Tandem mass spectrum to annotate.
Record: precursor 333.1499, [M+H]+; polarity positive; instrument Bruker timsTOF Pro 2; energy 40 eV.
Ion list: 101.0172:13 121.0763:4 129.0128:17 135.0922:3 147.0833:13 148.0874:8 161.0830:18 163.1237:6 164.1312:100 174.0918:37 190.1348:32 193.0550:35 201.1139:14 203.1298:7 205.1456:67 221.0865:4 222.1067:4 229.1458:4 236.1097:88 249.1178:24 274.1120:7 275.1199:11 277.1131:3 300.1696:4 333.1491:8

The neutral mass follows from [M+H]+ as 333.1499 - 1.0073 = 332.1426 Da.
Filtering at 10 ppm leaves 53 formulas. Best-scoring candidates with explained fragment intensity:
C12H21FN6O2S -1.4 ppm, 97%
C15H20N6OS +2.1 ppm, 100%
C13H25N4O2PS -2.9 ppm, 93%
C14H24N2O5S +6.1 ppm, 92%
Parsimony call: C15H20N6OS (+2.1 ppm, RDBE 9) beats C12H21FN6O2S, which covers the fragments equally but needs more heteroatom kinds.
Which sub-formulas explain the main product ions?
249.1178 C12H17N4S+, loss of C3H4N2O
205.1456 C11H17N4+, loss of C4H4N2OS
193.0550 C8H9N4S+, loss of C7H12N2O
161.0830 C8H9N4+, loss of C7H12N2OS
129.0128 C4H5N2OS+, loss of C11H16N4
Putative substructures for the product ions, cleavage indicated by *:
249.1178 *CSc1nc2nc(C)c(CCCC)c(C)n2n1
205.1456 *c1nc2nc(C)c(CCCC)c(C)n2n1
161.0830 *Cc1c(C)nc2nc(*)nn2c1C
129.0128 *SCc1nnc(C)o1
Assigned: 2-[({6-butyl-5,7-dimethyl-[1,2,4]triazolo[1,5-a]pyrimidin-2-yl}sulfanyl)methyl]-5-methyl-1,3,4-oxadiazole / C15H20N6OS / CCCCc1c(C)nc2nc(SCc3nnc(C)o3)nn2c1C
